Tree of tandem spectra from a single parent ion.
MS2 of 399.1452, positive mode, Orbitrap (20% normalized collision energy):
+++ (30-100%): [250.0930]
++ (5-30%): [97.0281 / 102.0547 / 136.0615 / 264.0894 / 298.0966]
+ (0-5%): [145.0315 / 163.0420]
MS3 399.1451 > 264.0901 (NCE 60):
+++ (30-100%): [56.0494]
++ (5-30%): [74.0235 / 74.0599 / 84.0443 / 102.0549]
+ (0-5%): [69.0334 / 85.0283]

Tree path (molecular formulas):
C15H23N6O5S+ -(C5H5N5)-> C10H18NO5S+
adduct	[M]+
formula	C15H23N6O5S+
np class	Carbohydrates > Nucleosides > Purine nucleos(t)ides
smiles	C[S+](CCC(N)C(=O)O)CC1OC(n2cnc3c(N)ncnc32)C(O)C1O
name	S-adenosyl-L-methionine
reported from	Homo sapiens, Arabidopsis thaliana
